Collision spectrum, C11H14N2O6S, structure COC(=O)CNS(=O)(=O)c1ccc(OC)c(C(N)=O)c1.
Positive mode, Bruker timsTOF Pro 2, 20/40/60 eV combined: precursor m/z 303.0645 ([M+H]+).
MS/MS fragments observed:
strong (>30%): 95.050 150.056 [C8H8NO2+] 214.018 [C8H8NO4S+]
medium (5-30%): 79.043 107.037 [C6H5NO+] 122.061 [C7H8NO+] 134.037 [C8H6O2+] 135.035 166.050 243.044 [C9H11N2O4S+] 286.039 [C11H12NO6S+] 303.065 [C11H15N2O6S+]
